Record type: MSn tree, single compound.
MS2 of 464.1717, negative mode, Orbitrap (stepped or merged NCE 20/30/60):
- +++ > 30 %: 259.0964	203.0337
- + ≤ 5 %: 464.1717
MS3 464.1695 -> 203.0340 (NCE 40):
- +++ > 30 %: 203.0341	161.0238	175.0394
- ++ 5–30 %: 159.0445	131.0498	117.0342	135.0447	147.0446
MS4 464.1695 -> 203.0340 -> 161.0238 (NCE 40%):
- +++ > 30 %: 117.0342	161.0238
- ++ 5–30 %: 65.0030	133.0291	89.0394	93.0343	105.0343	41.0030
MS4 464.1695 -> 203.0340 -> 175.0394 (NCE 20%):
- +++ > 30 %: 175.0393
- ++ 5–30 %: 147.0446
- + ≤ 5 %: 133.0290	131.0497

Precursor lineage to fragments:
C26H26NO7- -(C15H19NO3)-> C11H7O4- -(C2H2O)-> C9H5O3-
C26H26NO7- -(C15H19NO3)-> C11H7O4- -(CO)-> C10H7O3-
Adduct: [M-H]-
Formula: C26H27NO7
Smiles: Cc1cc(=O)oc2c3c(cc(OCC(=O)NC(Cc4ccccc4)C(=O)O)c12)OC(C)(C)CC3
